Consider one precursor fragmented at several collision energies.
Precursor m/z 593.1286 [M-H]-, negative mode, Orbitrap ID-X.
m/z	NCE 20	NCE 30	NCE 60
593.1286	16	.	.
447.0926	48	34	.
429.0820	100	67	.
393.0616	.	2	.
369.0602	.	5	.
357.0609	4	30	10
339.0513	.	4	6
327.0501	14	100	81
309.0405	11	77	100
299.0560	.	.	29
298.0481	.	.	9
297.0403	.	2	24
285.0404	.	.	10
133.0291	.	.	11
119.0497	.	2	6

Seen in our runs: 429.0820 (C21H17O10-) tops the low-energy scan, 309.0405 (C17H9O6-) tops the high-energy scan.
FORMULA	C30H26O13
NAME	Orientin-2''-O-p-trans-coumarate
SMILES	O=C(C=Cc1ccc(O)cc1)OC1C(c2c(O)cc(O)c3c(=O)cc(-c4ccc(O)c(O)c4)oc23)OC(CO)C(O)C1O
